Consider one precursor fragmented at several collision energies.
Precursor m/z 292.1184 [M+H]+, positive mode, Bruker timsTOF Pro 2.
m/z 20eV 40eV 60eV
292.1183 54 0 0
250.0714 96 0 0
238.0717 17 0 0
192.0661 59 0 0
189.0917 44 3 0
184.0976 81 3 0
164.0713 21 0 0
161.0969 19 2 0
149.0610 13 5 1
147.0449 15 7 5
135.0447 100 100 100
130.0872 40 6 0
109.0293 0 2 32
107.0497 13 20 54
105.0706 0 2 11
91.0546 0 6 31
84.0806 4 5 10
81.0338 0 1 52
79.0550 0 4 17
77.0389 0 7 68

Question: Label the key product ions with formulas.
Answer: 250.0714 C12H12NO5+, 238.0717 C11H12NO5+, 192.0661 C10H10NO3+, 184.0976 C9H14NO3+, 164.0713 C9H10NO2+, 149.0610 C9H9O2+, 147.0449 C9H7O2+, 135.0447 C8H7O2+
Question: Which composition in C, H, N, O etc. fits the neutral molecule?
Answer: C15H17NO5
Question: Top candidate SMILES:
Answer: C1CC1CN(CC(=O)O)C(=O)C1COc2ccccc2O1
Question: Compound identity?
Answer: 2-[N-(cyclopropylmethyl)-1-(2,3-dihydro-1,4-benzodioxin-2-yl)formamido]acetic acid
